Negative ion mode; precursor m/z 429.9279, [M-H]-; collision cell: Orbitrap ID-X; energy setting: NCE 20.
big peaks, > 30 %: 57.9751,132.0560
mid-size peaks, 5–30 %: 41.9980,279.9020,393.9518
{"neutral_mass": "430.9356", "precursor_ion": "C14H10ClIN3OS-", "fragments": "393.9518 C14H9IN3OS-, 279.9020 C7H4ClINO-, 57.9751 CNS-, 41.9980 CNO-", "neutral_losses": "ClH (hydrogen chloride) to 393.9518", "diagnostic_ions": "41.9980 = cyanate", "formula": "C14H11ClIN3OS", "rdbe": "10", "groups": "amide, aniline nitrogen, benzene ring, pyridine, aryl chloride", "smiles": "Cc1ccnc(NC(=S)NC(=O)c2cc(I)ccc2Cl)c1"}
